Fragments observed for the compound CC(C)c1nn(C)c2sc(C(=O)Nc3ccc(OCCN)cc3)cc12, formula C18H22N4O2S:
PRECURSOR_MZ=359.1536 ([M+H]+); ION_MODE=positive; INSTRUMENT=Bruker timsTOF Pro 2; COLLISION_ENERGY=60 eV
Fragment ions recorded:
207.0591(1.00) [C10H11N2OS+]
165.0122(0.82) [C7H5N2OS+]
137.0171(0.49) [C6H5N2S+]
164.0414(0.32) [C8H8N2S+]
138.0374(0.28)
108.0446(0.21) [C6H6NO+]
95.9902(0.20)
165.0476(0.20) [C8H9N2S+]
110.0064(0.19)
66.0341(0.16)
139.0351(0.16)
106.0531(0.15)
Collision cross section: 196.3
